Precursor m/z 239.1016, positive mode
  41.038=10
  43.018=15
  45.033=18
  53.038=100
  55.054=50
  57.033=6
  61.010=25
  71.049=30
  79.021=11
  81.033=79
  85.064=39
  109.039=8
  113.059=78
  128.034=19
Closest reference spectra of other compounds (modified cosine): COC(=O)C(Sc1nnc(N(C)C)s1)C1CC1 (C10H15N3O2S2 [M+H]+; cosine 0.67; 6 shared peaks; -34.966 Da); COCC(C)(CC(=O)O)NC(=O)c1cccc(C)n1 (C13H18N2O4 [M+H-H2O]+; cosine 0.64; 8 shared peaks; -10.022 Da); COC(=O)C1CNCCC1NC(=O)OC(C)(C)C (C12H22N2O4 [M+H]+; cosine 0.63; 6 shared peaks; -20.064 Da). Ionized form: [M+H-H2O]+. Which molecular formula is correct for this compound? C11H16N2O5. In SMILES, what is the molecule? COCC(C)(CC(=O)O)NC(=O)c1cc(C)on1. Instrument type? Orbitrap ID-X. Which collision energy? 60% (normalized).
